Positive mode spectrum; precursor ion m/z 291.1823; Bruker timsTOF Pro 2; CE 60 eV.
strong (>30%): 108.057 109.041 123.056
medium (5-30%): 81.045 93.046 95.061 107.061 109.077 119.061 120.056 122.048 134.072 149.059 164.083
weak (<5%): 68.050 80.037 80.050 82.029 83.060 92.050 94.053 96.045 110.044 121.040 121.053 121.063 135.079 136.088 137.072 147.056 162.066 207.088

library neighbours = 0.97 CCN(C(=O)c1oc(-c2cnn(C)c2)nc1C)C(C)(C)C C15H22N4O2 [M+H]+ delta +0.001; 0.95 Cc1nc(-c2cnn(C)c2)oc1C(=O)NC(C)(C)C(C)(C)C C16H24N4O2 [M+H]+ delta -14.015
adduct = [M+H]+
candidate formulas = C15H22N4O2 (+2.6 ppm), C14H27ClN2O2 (-3.7 ppm), C10H20F2N8 (-9.9 ppm); 12 CHNOPSFCl formulas within 10 ppm
formula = C15H22N4O2
fragments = 164.083 C8H10N3O+; 134.072 C7H8N3+; 123.056 C6H7N2O+; 122.048 C6H6N2O+; 120.056 C6H6N3+; 109.077 C6H9N2+; 109.041 C5H5N2O+; 107.061 C6H7N2+
groups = amide, pyrazole
smiles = Cc1nc(-c2cnn(C)c2)oc1C(=O)NC(C)C(C)(C)C
